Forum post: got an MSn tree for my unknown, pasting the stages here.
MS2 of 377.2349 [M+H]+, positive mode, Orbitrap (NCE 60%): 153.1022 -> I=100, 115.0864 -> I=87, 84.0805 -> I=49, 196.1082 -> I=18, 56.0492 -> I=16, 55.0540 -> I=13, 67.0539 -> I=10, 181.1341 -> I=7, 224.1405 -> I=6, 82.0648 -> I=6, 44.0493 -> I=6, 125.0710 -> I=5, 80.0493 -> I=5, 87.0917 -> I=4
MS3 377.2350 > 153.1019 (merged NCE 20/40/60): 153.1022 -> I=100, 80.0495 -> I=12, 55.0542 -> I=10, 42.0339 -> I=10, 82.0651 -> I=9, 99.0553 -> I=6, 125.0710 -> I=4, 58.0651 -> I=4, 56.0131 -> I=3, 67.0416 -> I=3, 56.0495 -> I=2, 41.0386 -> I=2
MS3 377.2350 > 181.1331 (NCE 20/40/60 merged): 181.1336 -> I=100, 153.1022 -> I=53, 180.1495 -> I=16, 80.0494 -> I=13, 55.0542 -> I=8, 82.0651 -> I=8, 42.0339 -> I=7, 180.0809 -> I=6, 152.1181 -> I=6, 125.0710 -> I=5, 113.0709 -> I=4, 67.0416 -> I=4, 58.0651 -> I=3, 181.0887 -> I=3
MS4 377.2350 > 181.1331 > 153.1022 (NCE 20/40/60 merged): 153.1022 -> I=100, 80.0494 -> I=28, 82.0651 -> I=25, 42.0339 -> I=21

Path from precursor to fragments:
C20H30FN4O2+ -(C12H17FN2O)-> C8H13N2O+
C20H30FN4O2+ -(C10H13FN2O)-> C10H17N2O+ -(C2H4)-> C8H13N2O+
Which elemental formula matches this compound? C20H29FN4O2. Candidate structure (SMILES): CCN1CCN(C2CCN(C(=O)NC(C)Cc3ccccc3F)CC2)C1=O.
